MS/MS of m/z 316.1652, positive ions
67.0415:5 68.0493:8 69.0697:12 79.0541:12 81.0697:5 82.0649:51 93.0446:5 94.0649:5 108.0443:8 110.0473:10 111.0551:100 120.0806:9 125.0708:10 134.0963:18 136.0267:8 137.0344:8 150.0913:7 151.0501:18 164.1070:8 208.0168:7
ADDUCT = [M+H]+
FORMULA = C17H21N3O3
FRAGMENTS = 151.0501 C7H7N2O2+, 134.0963 C9H12N+, 111.0551 C5H7N2O+, 82.0649 C5H8N+, 69.0697 C5H9+
SMILES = COc1ncccc1NC(=O)CC1(n2cccc2)CCOCC1
NAME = EiM08-38832
INSTRUMENT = Orbitrap ID-X
COLLISION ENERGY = NCE 60%
